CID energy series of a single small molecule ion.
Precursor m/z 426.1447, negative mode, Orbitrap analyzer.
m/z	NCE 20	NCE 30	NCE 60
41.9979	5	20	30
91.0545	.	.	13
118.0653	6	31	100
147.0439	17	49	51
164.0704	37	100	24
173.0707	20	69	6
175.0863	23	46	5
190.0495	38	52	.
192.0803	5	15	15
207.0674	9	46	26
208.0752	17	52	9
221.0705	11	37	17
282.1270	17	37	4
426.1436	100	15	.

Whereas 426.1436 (C25H20N3O4-) is the most intense fragment under gentle conditions, 118.0653 (C8H8N-) prevails under harsh ones.
- What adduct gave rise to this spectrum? [M-H]-
- Note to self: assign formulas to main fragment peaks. 221.0705 C14H9N2O-; 190.0495 C10H8NO3-; 164.0704 C9H10NO2-; 118.0653 C8H8N-; 91.0545 C7H7-; 41.9979 CNO-
- Determine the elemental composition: C25H21N3O4
- Give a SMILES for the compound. O=C(Cn1nc(-c2cccc3ccccc23)ccc1=O)NC(Cc1ccccc1)C(=O)O
